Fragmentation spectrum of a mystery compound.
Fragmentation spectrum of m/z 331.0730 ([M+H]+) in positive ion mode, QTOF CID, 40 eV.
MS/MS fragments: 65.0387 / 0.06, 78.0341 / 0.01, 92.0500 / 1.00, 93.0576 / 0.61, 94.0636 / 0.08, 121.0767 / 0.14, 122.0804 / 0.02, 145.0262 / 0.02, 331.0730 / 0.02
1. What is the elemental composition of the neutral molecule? C14H13F3N2O2S
2. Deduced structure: CN(Cc1ccccn1)S(=O)(=O)c1ccc(C(F)(F)F)cc1
